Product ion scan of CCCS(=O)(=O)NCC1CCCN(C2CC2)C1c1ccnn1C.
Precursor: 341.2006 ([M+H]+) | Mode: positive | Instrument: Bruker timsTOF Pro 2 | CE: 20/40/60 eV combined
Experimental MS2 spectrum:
TALL at m/z 341.201, 284.143.
MEDIUM at m/z 95.061, 136.112, 218.166, 149.108, 259.148, 161.108, 135.093, 206.165, 122.097, 80.050.
Ion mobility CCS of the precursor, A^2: 177.6
